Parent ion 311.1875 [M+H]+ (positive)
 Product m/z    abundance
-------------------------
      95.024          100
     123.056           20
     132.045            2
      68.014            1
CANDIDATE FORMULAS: C18H22N4O (+2.8 ppm), C8H23FN10S (-3.1 ppm), C13H28FN2O3P (-6.2 ppm), C11H19FN10 (+7.8 ppm); 23 CHNOPSFCl formulas within 10 ppm
FORMULA: C18H22N4O
GROUPS: amide; tertiary amine; benzene ring; pyrrolidine; pyrazole
SMILES: CCn1cc(C(=O)N2CC3CCCN3Cc3ccccc32)cn1
NAME: 9-(1-ethyl-1H-pyrazole-4-carbonyl)-3,9-diazatricyclo[8.4.0.0,3,7]tetradeca-1(14),10,12-triene
INSTRUMENT: Bruker timsTOF Pro 2
COLLISION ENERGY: 60 eV
CCS: 173.1
